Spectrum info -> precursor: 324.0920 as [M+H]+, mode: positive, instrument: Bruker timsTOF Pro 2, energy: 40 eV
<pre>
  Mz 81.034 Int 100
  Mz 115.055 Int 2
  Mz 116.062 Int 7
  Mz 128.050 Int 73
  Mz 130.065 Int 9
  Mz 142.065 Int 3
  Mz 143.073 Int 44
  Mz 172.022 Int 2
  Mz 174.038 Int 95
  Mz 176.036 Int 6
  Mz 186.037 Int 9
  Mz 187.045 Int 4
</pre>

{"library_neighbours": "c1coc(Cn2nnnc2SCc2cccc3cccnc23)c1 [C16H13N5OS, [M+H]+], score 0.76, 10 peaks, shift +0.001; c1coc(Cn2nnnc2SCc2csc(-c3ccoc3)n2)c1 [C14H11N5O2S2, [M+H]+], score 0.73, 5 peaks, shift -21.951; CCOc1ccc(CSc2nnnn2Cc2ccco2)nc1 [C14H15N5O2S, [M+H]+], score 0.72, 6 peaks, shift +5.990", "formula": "C16H13N5OS", "precursor_ion": "C16H14N5OS+", "groups": "thioether, benzene ring, pyridine, furan", "smiles": "c1coc(Cn2nnnc2SCc2ccc3ccccc3n2)c1"}
